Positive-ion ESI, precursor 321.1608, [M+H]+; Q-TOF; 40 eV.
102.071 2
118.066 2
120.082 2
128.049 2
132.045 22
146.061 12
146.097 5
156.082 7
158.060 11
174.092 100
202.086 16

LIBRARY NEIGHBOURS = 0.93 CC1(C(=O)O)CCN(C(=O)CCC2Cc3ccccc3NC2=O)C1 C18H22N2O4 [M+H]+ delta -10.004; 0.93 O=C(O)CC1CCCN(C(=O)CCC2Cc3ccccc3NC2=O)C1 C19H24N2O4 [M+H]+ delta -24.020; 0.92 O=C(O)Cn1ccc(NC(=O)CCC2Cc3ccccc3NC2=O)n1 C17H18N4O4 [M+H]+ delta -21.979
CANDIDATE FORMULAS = C17H21FN2O3 (-0.3 ppm), C12H24N4O4S (+5.3 ppm), C16H26ClFO3 (-6.0 ppm), C17H24N2O2S (-7.3 ppm); 34 CHNOPSFCl formulas within 10 ppm
FORMULA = C17H21FN2O3
PRECURSOR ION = C17H22FN2O3+
GROUPS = amide; lactam; alcohol; benzene ring; pyrrolidine
SMILES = O=C1Nc2ccccc2CC1CCC(=O)N1CC(F)CC1CO
